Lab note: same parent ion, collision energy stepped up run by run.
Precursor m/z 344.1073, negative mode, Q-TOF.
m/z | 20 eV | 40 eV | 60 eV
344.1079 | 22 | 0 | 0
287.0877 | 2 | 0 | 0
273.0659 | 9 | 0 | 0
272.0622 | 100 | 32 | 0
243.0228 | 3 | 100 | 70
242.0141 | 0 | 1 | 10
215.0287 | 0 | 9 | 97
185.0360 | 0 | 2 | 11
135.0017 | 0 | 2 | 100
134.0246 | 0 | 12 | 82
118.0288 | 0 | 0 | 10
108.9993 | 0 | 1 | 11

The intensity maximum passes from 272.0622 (C14H12N2O2S-) at low energy to 135.0017 (C6H3N2S-) at high energy.
Adduct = [M-H]-
Formula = C17H19N3O3S
Smiles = CCSc1ccc(C(=O)Nc2ccc(OCC(=O)NC)cc2)cn1
Name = 6-(ethylsulfanyl)-N-{4-[(methylcarbamoyl)methoxy]phenyl}pyridine-3-carboxamide
